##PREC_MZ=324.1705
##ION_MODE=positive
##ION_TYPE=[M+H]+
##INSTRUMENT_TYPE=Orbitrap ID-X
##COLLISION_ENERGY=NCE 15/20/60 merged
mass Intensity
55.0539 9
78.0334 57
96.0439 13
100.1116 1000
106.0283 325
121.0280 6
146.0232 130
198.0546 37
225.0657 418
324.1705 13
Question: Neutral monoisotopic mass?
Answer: 323.1634
Question: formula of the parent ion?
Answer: C19H22N3O2+
Question: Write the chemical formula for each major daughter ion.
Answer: 225.0657 C13H9N2O2+, 198.0546 C12H8NO2+, 146.0232 C8H4NO2+, 106.0283 C6H4NO+, 100.1116 C6H14N+, 78.0334 C5H4N+
Question: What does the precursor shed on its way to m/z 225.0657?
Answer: C6H13N
Question: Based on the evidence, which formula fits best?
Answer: C19H21N3O2
Question: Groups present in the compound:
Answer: amide; benzene ring; pyridine; piperidine
Question: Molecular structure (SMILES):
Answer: CC1CCN(C(=O)c2ccccc2NC(=O)c2cccnc2)CC1
